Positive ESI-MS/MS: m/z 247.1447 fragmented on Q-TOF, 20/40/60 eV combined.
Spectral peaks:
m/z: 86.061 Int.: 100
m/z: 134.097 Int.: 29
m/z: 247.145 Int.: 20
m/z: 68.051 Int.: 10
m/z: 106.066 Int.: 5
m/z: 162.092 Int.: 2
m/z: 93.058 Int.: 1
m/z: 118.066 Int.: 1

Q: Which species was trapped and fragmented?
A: [M+H]+
Q: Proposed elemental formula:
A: C14H18N2O2
Q: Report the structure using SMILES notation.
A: CC1CN(C(=O)C2CC(O)CN2)c2ccccc21
